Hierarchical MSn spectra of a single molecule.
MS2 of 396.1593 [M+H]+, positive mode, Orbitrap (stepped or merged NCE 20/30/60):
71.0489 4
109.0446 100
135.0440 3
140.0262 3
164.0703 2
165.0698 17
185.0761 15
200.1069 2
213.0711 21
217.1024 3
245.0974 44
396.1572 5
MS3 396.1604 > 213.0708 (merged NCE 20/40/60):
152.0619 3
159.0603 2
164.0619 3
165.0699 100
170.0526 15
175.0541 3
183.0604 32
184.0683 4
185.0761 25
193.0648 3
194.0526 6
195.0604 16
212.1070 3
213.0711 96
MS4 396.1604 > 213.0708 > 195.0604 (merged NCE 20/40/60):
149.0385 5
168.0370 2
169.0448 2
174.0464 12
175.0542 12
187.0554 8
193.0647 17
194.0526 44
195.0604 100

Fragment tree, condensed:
C23H23FNO4+ -(C9H13NO3)-> C14H10FO+ -(H2O)-> C14H8F+
Formula	C23H22FNO4
Smiles	COc1cccc(CNCc2ccc(C(=O)O)cc2)c1OCc1ccccc1F
